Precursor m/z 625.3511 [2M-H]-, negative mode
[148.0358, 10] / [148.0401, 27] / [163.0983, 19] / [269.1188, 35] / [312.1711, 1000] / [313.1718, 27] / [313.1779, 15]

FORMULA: C18H23N3O2
PRECURSOR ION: C36H45N6O4-
SMILES: Cc1cc(O)c(C(C)C)cc1NC(=O)C1CCn2ccnc2C1
NAME: N-[4-hydroxy-2-methyl-5-(propan-2-yl)phenyl]-5H,6H,7H,8H-imidazo[1,2-a]pyridine-7-carboxamide
INSTRUMENT: Bruker timsTOF Pro 2
COLLISION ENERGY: stepped 20/40/60 eV
CCS: 260.1
